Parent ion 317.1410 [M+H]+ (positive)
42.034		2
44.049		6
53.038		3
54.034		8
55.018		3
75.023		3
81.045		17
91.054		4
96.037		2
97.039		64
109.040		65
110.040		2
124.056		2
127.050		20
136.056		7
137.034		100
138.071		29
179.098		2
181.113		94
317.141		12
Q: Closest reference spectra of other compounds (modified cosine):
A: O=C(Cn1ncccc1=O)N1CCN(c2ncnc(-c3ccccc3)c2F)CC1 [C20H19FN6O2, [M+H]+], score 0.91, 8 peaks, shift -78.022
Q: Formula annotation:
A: C16H17FN4O2
Q: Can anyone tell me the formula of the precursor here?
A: C16H18FN4O2+
Q: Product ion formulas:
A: 181.113 C10H14FN2+; 138.071 C8H9FN+; 137.034 C6H5N2O2+; 136.056 C8H7FN+; 109.040 C5H5N2O+; 97.039 C4H5N2O+; 81.045 C4H5N2+; 54.034 C3H4N+
Q: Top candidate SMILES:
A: O=C(Cn1ncccc1=O)N1CCN(c2ccc(F)cc2)CC1
Q: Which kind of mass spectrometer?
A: Orbitrap ID-X, MSn scans merged into one pseudo-MS2
Q: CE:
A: stepped or merged NCE 20/30/40/60
